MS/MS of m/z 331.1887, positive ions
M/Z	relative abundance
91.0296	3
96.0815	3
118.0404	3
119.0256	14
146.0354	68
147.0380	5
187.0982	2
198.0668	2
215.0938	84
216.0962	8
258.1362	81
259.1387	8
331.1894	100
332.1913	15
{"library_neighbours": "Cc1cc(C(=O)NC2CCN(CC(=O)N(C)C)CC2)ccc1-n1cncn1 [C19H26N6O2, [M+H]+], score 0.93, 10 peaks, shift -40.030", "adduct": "[M+H]+", "neutral_mass": "330.1804", "formula": "C16H22N6O2", "smiles": "CN(C)C(=O)CN1CCC(NC(=O)c2ccc3nncn3c2)CC1", "name": "N-{1-[(dimethylcarbamoyl)methyl]piperidin-4-yl}-[1,2,4]triazolo[4,3-a]pyridine-6-carboxamide", "instrument": "Bruker timsTOF Pro 2", "collision_energy": "stepped 20/40/60 eV", "ccs": "189.6"}
